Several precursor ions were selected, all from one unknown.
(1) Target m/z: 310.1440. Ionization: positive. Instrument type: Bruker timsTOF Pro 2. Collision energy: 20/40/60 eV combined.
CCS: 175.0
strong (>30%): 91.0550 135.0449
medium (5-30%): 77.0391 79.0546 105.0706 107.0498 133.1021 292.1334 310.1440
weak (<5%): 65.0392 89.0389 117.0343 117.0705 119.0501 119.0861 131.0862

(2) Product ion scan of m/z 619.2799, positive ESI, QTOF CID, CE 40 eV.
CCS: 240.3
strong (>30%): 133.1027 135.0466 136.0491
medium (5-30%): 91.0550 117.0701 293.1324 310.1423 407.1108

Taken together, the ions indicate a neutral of 309.1367 from 310.1440 as [M+H]+; 309.1363 from 619.2799 as [2M+H]+.
Suggest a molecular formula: C19H19NO3. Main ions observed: from the [M+H]+ precursor, 135.0449 C8H7O2+, 133.1021 C10H13+, 107.0498 C7H7O+, 91.0550 C7H7+, 77.0391 C6H5+. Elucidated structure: O=C(CC1(c2ccccc2)CC1)NCc1cccc(C(=O)O)c1.
